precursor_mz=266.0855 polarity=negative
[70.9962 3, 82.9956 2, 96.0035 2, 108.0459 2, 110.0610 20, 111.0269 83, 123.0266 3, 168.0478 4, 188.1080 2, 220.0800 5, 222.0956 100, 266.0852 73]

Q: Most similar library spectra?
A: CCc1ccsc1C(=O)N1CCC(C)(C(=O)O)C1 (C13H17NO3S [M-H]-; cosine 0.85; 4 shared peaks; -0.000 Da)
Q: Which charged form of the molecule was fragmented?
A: [M-H]-
Q: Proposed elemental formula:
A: C13H17NO3S
Q: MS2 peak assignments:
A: 222.0956 C12H16NOS-, 111.0269 C6H7S-, 110.0610 C6H8NO-
Q: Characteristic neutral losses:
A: CO2 (carbon dioxide) to 222.0956
Q: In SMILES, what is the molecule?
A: Cc1cc(C(=O)N2CCCCC2C(=O)O)sc1C
Q: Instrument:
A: Bruker timsTOF Pro 2
Q: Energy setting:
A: 20/40/60 eV combined
Q: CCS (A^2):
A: 229.8
